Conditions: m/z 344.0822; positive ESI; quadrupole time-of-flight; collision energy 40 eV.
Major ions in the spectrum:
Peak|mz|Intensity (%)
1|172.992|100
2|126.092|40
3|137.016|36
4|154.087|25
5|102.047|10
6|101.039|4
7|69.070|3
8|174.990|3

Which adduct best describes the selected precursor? [M+H]+. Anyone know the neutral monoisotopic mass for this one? 343.0742. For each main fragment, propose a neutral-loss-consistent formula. 172.992 C8H7Cl2+, 154.087 C8H12NO2+, 137.016 C8H6Cl+, 126.092 C7H12NO+, 102.047 C8H6+. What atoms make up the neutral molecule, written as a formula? C16H19Cl2NO3. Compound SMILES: c1(Cl)ccc(C(C)N(C)C(=O)C2CCC(C(=O)O)C2)cc1Cl.
